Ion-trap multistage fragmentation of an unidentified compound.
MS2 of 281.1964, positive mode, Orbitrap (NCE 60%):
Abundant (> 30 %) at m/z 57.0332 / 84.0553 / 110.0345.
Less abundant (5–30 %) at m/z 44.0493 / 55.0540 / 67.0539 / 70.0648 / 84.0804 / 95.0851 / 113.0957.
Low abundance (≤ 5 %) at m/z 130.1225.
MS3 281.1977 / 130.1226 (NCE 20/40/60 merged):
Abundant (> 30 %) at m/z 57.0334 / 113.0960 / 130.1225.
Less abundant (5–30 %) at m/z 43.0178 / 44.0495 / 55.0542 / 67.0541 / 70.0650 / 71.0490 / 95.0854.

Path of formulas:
C14H25N4O2+, minus C7H9N3O gives C7H16NO+
Precursor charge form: [M+H]+
What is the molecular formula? C14H24N4O2
What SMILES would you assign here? CC(NC(=O)Nc1ccn(C(C)C)n1)C1CCCCO1
